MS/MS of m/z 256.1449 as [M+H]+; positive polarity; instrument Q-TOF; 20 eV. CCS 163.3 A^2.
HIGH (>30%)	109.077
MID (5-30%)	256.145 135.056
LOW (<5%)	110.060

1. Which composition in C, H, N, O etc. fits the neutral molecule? C15H17N3O
2. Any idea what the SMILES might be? Cc1ccccc1CNC(=O)Nc1ccncc1C
